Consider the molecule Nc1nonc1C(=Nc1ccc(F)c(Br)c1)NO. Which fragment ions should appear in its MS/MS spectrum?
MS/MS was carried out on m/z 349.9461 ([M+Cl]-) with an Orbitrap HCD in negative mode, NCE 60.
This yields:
Large [30-100%]: 78.9184
Medium [5-30%]: 41.9981, 188.9352
Small [0-5%]: 212.9466
